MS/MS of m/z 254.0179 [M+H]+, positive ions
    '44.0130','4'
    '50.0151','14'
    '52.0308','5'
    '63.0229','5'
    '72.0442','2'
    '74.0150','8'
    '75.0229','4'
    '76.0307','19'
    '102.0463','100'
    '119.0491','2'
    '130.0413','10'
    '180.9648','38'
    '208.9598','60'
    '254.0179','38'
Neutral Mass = 253.0102
Formula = C11H12BrNO
Groups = amide, benzene ring, aryl bromide
Name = Cinromide
Smiles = CCNC(=O)C=Cc1cccc(Br)c1
Instrument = Orbitrap ID-X, MSn scans merged into one pseudo-MS2
Collision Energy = NCE 20/30/40/60 merged
